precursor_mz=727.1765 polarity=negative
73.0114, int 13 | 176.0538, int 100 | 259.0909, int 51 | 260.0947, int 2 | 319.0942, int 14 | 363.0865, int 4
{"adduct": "[2M-H]-", "neutral_mass": "364.0915", "formula": "C17H20N2O3S2", "fragments": "319.0942 C16H19N2OS2-, 259.0909 C14H15N2OS-, 176.0538 C10H10NS-, 73.0114 C3H5S-", "smiles": "c1(C)cc(C)c2c(C)c(C(=O)N3CCSCC3CC(=O)O)sc2n1", "instrument": "Bruker timsTOF Pro 2", "collision_energy": "60 eV", "ccs": "248.3"}
